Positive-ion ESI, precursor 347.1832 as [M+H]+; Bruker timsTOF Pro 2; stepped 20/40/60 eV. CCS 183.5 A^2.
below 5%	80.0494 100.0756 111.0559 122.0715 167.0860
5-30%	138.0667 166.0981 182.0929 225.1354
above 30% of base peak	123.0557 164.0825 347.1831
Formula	C16H22N6O3
Smiles	CCc1cc(C(=O)N2CCOC(CNc3nccn(C)c3=O)C2)[nH]n1
